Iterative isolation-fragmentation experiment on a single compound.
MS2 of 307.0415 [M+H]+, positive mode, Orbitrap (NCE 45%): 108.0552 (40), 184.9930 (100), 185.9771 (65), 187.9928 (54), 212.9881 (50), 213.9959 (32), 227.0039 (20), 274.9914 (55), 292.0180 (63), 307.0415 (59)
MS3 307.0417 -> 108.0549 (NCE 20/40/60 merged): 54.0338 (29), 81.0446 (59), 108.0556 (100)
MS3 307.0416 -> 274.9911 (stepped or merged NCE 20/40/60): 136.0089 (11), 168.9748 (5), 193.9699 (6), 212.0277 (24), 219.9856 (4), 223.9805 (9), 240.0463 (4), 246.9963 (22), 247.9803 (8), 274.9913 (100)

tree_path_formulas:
C13H12ClN4OS+ -(C8H6ClNOS)-> C5H6N3+
C13H12ClN4OS+ -(CH6N)-> C12H6ClN3OS+
Molecular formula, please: C13H11ClN4OS
Write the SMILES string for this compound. n1cccnc1CNc1nc2c(OC)ccc(Cl)c2s1
